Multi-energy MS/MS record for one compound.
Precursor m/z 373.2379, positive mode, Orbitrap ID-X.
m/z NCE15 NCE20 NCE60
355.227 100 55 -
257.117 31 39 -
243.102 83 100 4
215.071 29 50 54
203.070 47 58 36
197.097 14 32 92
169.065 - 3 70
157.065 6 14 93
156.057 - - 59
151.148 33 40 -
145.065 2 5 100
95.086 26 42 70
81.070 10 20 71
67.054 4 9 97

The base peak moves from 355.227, C23H31O3+, at the lowest energy to 145.065, C10H9O+, at the highest.
Question: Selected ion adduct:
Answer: [M+H-H2O]+
Question: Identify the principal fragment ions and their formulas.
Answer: 355.227 C23H31O3+; 257.117 C16H17O3+; 243.102 C15H15O3+; 215.071 C13H11O3+; 203.070 C12H11O3+; 197.097 C14H13O+; 169.065 C12H9O+; 157.065 C11H9O+
Question: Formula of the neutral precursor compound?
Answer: C23H34O5
Question: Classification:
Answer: Phenoxyacetic acid derivatives
Question: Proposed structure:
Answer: C12Cc3cccc(OCC(=O)O)c3CC1CC(O)C2CCC(O)CCCCC
Question: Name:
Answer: Treprostinil
